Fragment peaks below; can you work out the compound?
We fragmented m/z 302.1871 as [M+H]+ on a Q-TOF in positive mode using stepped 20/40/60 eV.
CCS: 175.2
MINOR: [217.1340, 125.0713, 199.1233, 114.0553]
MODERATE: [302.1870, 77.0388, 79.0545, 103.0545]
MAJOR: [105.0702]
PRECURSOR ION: C17H24N3O2+
DIAGNOSTIC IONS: 77.0388 = phenyl
FORMULA: C17H23N3O2
RDBE: 8
SMILES: CCn1cc(OC2COCC2NCc2cccc(C)c2)cn1
NAME: (3S,4S)-4-[(1-ethyl-1H-pyrazol-4-yl)oxy]-N-[(3-methylphenyl)methyl]oxolan-3-amine
